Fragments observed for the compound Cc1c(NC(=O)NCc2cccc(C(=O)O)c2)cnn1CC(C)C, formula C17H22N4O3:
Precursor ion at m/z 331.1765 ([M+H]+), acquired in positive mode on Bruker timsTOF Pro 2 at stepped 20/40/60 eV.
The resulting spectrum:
# TALL (> 30 %)
124.0516 [C5H6N3O+], 180.1144 [C9H14N3O+], 331.1771 [C17H23N4O3+]
# MEDIUM (5–30 %)
135.0450 [C8H7O2+], 160.0410 [C9H6NO2+], 257.1043 [C13H13N4O2+], 313.1668 [C17H21N4O2+]
# SHORT (≤ 5 %)
77.0394 [C6H5+], 81.0454 [C4H5N2+], 89.0394 [C7H5+], 134.0610 [C8H8NO+], 154.1351 [C8H16N3+], 275.1148 [C13H15N4O3+], 296.1406 [C17H18N3O2+]
CCS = 183.1
